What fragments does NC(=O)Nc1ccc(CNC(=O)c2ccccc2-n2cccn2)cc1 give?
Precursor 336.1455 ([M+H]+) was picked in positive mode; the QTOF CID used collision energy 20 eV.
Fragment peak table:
106.066,0.09
149.072,0.30
171.056,1.00
188.082,0.04
Ion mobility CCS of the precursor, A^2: 167.8
